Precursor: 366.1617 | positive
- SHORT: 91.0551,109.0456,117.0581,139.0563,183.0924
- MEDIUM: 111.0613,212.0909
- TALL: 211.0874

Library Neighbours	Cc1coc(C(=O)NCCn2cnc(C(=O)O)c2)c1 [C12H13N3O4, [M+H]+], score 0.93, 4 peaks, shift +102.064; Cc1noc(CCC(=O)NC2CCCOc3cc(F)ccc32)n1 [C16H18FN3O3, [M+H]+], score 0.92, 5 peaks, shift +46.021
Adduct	[M+H]+
Neutral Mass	365.1540
Candidate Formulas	C21H20FN3O2 (+1.3 ppm), C13H24FN5O4S (+3.1 ppm), C16H20F5N3O (+4.8 ppm), C16H18F3N7 (-8.6 ppm), C20H28ClNOS (-9.8 ppm); 75 CHNOPSFCl formulas within 10 ppm
Formula	C21H20FN3O2
Fragments	111.0613 C7H8F+; 109.0456 C7H6F+
Diagnostic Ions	109.0456 = fluorobenzyl
Groups	amide, alcohol, benzene ring, pyrazole, aryl fluoride
Smiles	O=C(NCc1ccc(CO)c(F)c1)c1nn(-c2ccccc2)c2c1CCC2
Instrument	Bruker timsTOF Pro 2
Collision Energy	40 eV
Ccs	196.7
